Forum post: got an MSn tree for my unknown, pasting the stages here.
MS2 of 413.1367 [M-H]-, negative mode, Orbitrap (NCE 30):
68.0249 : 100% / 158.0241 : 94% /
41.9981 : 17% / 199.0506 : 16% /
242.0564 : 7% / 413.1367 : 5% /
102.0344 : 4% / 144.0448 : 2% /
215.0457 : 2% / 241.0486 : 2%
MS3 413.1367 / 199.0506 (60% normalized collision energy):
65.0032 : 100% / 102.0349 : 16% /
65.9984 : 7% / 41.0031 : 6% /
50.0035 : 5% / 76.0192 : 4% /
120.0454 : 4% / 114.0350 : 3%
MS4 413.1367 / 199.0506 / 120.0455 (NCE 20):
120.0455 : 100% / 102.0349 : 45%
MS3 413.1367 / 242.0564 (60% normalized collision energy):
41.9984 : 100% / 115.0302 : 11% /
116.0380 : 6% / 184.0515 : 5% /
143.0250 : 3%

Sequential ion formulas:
C22H17N6O3-, minus C11H10N4O gives C11H7N2O2-
C22H17N6O3-, minus C10H9N3 gives C12H8N3O3-
1. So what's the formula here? C22H18N6O3
2. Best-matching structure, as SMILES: Cc1noc2nc(-c3ccco3)cc(C(=O)NCc3ccccc3Cn3cncn3)c12
